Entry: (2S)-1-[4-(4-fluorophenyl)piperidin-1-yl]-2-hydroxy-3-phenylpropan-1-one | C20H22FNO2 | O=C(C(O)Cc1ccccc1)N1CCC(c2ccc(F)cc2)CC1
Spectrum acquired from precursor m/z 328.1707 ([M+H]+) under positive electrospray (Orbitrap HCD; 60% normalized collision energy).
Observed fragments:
HIGH (> 30 %): 109.0446 [C7H6F+] 135.0602 [C9H8F+] | MID (5–30 %): 56.0493 [C3H6N+] 103.0540 [C8H7+] 105.0696 [C8H9+] 115.0540 [C9H7+] 121.0446 [C8H6F+] 123.0602 [C8H8F+] 148.0681 [C10H9F+] 149.0759 [C10H10F+] 163.0916 [C11H12F+] 180.1183 [C11H15FN+]
